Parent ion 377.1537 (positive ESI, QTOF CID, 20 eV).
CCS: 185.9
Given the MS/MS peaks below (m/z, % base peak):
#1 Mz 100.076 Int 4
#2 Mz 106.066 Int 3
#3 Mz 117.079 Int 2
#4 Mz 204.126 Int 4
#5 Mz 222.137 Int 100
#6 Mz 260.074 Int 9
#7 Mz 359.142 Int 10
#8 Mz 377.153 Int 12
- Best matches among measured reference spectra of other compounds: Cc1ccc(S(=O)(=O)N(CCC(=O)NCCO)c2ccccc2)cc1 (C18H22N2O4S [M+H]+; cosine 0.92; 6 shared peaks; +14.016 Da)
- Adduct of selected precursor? [M+H]+
- Possible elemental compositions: C10H26FN6O4PS (+1.7 ppm), C19H24N2O4S (+2.0 ppm), C12H27ClFN4O4P (+5.8 ppm), C10H23F3N8S2 (+6.7 ppm); 109 CHNOPSFCl formulas within 10 ppm
- Neutral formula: C19H24N2O4S
- Major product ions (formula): 359.142 C19H23N2O3S+; 260.074 C14H14NO2S+; 222.137 C12H18N2O2+; 204.126 C12H16N2O+; 100.076 C5H10NO+
- Please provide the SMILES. c1cccc(N(CCC(=O)NCC(C)O)S(=O)(=O)c2ccc(C)cc2)c1
